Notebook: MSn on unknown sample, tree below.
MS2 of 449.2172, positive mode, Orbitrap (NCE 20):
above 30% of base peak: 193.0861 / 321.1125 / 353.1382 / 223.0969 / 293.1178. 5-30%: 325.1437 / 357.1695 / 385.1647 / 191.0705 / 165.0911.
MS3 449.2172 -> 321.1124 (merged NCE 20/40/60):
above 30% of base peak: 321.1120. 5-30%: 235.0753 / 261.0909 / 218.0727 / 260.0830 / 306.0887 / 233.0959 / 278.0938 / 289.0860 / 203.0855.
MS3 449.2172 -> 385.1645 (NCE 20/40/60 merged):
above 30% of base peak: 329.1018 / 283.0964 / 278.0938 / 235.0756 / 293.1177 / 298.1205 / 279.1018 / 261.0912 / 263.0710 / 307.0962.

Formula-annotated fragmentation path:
C24H33O8+ -(C4H16O4)-> C20H17O4+
C24H33O8+ -(C2H8O2)-> C22H25O6+
Ionization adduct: [M+H]+
Elemental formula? C24H32O8
Biosynthetic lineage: Shikimates and Phenylpropanoids; Lignans; Neolignans
Compound: Isoasatone A
Best-matching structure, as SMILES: C=CCC12C=C(OC)C(=O)C(OC)(OC)C1C1C(C=CC)=CC2(OC)C(=O)C1(OC)OC
